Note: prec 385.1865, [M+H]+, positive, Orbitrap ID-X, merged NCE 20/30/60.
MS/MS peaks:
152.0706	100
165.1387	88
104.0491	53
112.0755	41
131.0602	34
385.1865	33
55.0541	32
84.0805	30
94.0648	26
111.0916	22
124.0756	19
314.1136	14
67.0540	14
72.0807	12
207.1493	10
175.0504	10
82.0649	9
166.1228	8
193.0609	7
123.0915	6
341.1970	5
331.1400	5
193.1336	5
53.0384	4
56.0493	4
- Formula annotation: C20H24N4O4
- Translate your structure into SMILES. O=C(NCC1CC1)C1CCCN(C(=O)Cn2nc(-c3ccccc3)oc2=O)C1
